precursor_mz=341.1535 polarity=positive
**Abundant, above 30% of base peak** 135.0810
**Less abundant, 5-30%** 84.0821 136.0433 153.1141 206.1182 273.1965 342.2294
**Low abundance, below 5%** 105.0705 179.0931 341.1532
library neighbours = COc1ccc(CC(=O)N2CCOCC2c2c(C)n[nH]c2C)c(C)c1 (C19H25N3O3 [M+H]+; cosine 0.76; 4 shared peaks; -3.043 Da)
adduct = [M+H]+
formula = C16H24N2O4S
smiles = CCN(C(=O)N1CCS(=O)(=O)CC1)C(C)c1cccc(OC)c1
instrument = Bruker timsTOF Pro 2
collision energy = 20 eV
ccs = 177.8
